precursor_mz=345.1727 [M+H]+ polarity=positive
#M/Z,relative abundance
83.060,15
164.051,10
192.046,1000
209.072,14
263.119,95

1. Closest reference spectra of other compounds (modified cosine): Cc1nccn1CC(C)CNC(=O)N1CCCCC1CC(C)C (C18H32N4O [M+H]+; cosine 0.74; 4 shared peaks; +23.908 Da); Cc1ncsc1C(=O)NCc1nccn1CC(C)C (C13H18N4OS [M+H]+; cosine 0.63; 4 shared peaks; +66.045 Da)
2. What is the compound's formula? C18H21FN4O2
3. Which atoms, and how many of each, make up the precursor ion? C18H22FN4O2+
4. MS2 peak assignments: 263.119 C14H16FN2O2+; 192.046 C10H7FNO2+
5. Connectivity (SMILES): Cc1nccn1CC(C)CNC(=O)c1cc2c(cc1F)NC(=O)CC2
6. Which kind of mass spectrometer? Bruker timsTOF Pro 2
7. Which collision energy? 40 eV
8. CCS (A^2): 186.9
